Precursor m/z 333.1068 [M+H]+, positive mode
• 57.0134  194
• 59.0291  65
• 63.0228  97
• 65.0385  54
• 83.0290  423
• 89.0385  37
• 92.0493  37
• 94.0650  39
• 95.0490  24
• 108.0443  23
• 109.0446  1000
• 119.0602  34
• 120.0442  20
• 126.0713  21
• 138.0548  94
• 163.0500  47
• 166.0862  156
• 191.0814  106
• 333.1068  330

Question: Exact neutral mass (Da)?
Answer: 332.0995
Question: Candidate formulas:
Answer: C11H16F4N2O5 (0.0 ppm), C17H17FN2O2S (+0.1 ppm), C12H12F4N6O (-4.1 ppm), C13H26Cl2O3S (+4.7 ppm); 39 CHNOPSFCl formulas within 5 ppm
Question: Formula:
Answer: C17H17FN2O2S
Question: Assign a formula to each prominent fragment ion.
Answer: 166.0862 C9H12NO2+, 138.0548 C7H8NO2+, 109.0446 C7H6F+
Question: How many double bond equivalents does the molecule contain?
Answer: 10
Question: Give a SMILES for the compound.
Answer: CCOC(=O)c1ccc(NC(=S)NCc2ccc(F)cc2)cc1
Question: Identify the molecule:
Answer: ethyl 4-({[(4-fluorobenzyl)amino]carbothioyl}amino)benzoate
Question: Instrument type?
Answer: Orbitrap ID-X, MSn scans merged into one pseudo-MS2
Question: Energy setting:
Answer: NCE 20/30/40/60 merged
